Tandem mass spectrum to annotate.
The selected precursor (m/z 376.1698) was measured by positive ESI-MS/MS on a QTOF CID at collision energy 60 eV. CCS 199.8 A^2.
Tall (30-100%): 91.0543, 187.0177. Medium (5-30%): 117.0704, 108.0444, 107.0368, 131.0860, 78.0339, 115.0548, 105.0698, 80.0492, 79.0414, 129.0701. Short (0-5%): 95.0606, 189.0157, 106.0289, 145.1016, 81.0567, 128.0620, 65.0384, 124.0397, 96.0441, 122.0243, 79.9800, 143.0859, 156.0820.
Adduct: [M+H]+
Formula: C19H25N3O3S
Smiles: c1c(S(N)(=O)=O)cn(C)c1C(=O)N1CCC(CCc2ccccc2)CC1
